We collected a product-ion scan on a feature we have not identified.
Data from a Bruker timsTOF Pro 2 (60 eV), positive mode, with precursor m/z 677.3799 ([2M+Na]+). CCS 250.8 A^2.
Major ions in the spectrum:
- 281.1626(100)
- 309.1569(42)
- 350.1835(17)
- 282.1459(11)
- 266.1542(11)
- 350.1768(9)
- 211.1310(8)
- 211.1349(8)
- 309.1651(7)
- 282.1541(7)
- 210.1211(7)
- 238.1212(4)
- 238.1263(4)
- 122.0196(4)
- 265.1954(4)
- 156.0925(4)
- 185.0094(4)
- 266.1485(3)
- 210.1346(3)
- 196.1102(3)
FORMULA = C19H25N3O2
SMILES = CC1(c2ccccc2)CCCN(C(=O)Nc2c(C)noc2C)CC1
NAME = N-(3,5-dimethyl-1,2-oxazol-4-yl)-4-methyl-4-phenylazepane-1-carboxamide
